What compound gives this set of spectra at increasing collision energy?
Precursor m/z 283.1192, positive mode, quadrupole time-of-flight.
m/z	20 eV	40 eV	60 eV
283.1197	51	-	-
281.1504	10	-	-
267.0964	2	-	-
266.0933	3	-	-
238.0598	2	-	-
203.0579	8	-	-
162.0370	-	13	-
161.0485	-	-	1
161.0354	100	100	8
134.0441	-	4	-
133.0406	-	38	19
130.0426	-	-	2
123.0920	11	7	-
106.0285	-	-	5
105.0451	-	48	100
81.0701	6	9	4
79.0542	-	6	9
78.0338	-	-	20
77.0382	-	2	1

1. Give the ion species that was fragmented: [M+H-CH3OH]+
2. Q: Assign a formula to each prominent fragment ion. 133.0406 C7H5N2O+; 123.0920 C7H11N2+; 105.0451 C6H5N2+
3. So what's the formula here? C16H18N4O3
4. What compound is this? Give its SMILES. COC1(c2noc(-c3cccc4[nH]c(=O)[nH]c34)n2)CCCCC1
